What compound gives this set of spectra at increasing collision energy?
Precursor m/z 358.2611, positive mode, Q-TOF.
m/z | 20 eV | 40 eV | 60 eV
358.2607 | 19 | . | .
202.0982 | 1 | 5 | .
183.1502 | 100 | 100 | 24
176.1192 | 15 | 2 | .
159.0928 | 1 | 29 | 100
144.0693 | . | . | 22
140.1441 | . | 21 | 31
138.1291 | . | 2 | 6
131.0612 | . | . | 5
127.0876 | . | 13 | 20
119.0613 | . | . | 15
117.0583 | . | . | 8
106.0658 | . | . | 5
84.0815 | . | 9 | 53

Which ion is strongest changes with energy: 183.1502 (C10H19N2O+) at the low end, 159.0928 (C10H11N2+) at the high end.
- Precursor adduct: [M+H]+
- Formula: C20H31N5O
- SMILES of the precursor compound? CC(C)CN1CCC(NC(=O)NCCc2nn(C)c3ccccc23)CC1
